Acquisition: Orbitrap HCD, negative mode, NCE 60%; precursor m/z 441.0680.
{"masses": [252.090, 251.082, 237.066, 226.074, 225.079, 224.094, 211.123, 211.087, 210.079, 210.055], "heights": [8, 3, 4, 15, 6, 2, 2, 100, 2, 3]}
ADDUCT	[M-H]-
FRAGMENTS	252.090 C15H12N2O2-, 251.082 C15H11N2O2-, 237.066 C14H9N2O2-, 211.087 C13H11N2O-
FORMULA	C22H19ClN2O4S
RDBE	14
SMILES	Cc1ccc2c(c1)N(C)C(=O)c1cc(NS(=O)(=O)Cc3ccccc3Cl)ccc1O2
